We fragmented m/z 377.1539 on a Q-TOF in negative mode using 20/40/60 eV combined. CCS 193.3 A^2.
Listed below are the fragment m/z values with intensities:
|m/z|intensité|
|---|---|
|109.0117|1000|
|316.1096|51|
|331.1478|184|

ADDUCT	[M+HCOO]-
FORMULA	C18H24N2O2S
NEUTRAL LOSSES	CH2O2 (formic acid from the adduct) to 331.1478
SMILES	O=C(NCCSc1ccccc1)C1CCCN(C(=O)C2CC2)C1
